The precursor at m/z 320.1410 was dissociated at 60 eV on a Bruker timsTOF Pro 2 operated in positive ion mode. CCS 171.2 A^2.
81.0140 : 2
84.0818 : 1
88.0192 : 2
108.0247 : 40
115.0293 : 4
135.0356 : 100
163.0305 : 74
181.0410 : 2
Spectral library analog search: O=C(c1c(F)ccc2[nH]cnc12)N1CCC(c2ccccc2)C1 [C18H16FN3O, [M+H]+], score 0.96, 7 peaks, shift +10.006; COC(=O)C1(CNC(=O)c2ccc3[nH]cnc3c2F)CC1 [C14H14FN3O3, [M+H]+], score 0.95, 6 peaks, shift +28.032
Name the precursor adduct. [M+H]+
Based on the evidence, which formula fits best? C16H18FN3O3
Give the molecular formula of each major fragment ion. 163.0305 C8H4FN2O+; 135.0356 C7H4FN2+; 115.0293 C7H3N2+
Which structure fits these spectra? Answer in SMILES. CCOC(=O)C1CCCN(C(=O)c2c(F)ccc3[nH]cnc23)C1
